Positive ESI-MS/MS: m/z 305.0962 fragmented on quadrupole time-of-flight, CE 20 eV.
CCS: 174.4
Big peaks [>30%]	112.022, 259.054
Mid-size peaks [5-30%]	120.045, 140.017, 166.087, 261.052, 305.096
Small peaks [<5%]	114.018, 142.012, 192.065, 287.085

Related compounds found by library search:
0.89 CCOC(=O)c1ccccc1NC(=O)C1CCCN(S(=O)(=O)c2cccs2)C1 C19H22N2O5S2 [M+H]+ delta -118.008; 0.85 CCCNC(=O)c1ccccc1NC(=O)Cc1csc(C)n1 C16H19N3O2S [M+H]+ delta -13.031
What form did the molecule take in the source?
[M+H]+
Neutral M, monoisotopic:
304.0882
Formulas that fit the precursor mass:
C15H14ClFN4 (-0.6 ppm), C15H16N2O3S (+2.5 ppm), C14H21ClO3S (-3.5 ppm), C16H17O4P (+8.1 ppm), C15H19ClF2S (+8.3 ppm); 59 CHNOPSFCl formulas within 10 ppm
What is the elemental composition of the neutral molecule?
C15H16N2O3S
What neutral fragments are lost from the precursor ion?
C2H6O (ethanol) to 259.054
Proposed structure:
c1(NC(=O)Cc2csc(C)n2)ccccc1C(=O)OCC
Any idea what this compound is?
ethyl 2-[2-(2-methyl-1,3-thiazol-4-yl)acetamido]benzoate
